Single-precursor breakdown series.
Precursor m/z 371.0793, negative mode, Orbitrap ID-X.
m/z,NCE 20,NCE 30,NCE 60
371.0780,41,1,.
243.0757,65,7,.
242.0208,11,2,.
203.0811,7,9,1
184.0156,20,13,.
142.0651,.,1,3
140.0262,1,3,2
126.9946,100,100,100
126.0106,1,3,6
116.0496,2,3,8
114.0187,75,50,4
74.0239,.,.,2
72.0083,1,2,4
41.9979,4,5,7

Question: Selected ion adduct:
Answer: [M-H]-
Question: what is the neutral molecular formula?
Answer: C19H17ClN2O4
Question: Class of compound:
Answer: Organic acids and derivatives > Carboxylic acids and derivatives > Amino acids, peptides, and analogues
Question: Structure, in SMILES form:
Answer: O=C(COc1ccc(Cl)cc1)NC(Cc1c[nH]c2ccccc12)C(=O)O
